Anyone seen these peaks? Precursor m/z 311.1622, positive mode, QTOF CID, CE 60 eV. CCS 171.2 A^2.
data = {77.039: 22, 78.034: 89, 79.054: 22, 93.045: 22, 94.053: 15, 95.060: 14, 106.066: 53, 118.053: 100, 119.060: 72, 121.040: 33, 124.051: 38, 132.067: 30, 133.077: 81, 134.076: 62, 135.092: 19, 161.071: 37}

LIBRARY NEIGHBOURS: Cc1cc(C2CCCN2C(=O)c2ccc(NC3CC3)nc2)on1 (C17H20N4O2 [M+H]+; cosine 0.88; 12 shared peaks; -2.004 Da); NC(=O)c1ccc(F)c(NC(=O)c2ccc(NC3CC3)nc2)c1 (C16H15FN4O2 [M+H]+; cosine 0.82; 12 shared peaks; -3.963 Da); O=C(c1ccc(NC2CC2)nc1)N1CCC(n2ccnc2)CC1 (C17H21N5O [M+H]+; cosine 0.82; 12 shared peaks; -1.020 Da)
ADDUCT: [M+H]+
NEUTRAL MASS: 310.1542
FORMULA: C16H18N6O
FRAGMENTS: 161.071 C9H9N2O+, 133.077 C8H9N2+, 124.051 C5H6N3O+, 121.040 C6H5N2O+, 119.060 C7H7N2+, 118.053 C7H6N2+, 93.045 C5H5N2+, 78.034 C5H4N+
SMILES: c1nc(NC2CC2)ccc1C(=O)Nc1cc(C)nn1CCC#N
